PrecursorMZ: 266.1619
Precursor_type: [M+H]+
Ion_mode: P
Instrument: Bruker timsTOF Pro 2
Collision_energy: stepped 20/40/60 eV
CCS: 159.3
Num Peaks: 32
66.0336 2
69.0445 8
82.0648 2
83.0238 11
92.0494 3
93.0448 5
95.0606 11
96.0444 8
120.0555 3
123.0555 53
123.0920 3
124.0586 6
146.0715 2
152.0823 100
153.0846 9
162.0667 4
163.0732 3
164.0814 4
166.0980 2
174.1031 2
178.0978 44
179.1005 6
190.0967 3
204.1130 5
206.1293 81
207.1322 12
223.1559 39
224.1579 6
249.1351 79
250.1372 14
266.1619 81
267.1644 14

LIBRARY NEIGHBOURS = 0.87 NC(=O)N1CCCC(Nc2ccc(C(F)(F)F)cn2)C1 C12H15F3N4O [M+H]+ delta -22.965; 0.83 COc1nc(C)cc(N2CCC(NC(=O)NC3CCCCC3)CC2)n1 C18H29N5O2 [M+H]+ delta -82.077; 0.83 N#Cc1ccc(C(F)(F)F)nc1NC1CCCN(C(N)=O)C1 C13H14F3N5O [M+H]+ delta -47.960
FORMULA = C12H19N5O2
SMILES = COc1cc(C)nc(N2CCC(NC(N)=O)CC2)n1
NAME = [1-(4-methoxy-6-methylpyrimidin-2-yl)piperidin-4-yl]urea
